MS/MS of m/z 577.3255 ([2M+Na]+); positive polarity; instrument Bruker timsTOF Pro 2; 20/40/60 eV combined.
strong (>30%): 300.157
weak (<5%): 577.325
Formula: C16H23NO3
Fragments: 300.157 C16H23NNaO3+
Rdbe: 6
